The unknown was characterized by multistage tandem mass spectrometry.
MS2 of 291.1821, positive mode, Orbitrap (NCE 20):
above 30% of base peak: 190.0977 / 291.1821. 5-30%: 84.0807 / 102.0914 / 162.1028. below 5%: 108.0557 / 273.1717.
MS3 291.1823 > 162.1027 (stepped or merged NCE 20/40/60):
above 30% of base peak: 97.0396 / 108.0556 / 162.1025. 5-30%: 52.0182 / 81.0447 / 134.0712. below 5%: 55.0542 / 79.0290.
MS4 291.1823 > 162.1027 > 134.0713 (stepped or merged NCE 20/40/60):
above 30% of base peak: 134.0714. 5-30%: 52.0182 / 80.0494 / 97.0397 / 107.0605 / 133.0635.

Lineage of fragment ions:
C15H23N4O2+ -(C6H11NO2)-> C9H12N3+ -(C2H4)-> C7H8N3+
adduct	[M+H]+
formula	C15H22N4O2
smiles	O=C(C1CCN(c2cnccn2)CC1)N1CCCC1CO
